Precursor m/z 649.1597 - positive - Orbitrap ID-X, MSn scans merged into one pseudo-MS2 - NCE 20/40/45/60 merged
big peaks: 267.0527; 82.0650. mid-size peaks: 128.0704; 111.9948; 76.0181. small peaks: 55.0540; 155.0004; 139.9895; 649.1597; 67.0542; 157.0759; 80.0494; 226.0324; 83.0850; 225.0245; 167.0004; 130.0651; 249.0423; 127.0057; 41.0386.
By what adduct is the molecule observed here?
[M+H]+
What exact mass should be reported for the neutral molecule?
648.1511
Formula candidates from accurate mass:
C25H27ClFN10O6P (-0.2 ppm), C34H33ClN2O5S2 (+0.7 ppm), C29H34Cl2N6O3S2 (+2.1 ppm), C20H37Cl2F3N6O6S2 (-3.2 ppm); 607 CHNOPSFCl formulas within 5 ppm
Suggest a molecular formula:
C29H34Cl2N6O3S2
Record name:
Avatrombopag
Predicted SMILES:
O=C(Nc1nc(-c2cc(Cl)cs2)c(N2CCN(C3CCCCC3)CC2)s1)c1cnc(N2CCC(C(=O)O)CC2)c(Cl)c1
